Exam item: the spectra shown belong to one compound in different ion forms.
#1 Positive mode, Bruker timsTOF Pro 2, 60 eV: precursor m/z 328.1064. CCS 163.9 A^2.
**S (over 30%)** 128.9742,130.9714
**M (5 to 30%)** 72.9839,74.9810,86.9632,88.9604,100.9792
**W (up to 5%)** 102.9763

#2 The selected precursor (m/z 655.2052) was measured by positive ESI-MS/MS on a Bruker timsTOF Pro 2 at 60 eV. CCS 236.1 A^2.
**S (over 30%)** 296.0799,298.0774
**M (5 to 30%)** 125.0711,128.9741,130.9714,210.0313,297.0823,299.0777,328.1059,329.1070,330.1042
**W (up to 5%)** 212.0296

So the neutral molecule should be 327.0991 from 328.1064 as [M+H]+; 327.0990 from 655.2052 as [2M+H]+.
{"formula": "C14H18ClN3O4", "fragments": "from the [M+H]+ precursor, 128.9742 C5H2ClO2+; 100.9792 C4H2ClO+; 72.9839 C3H2Cl+", "smiles": "COCCN1C(=O)NC2CN(C(=O)c3ccoc3Cl)CCC21"}
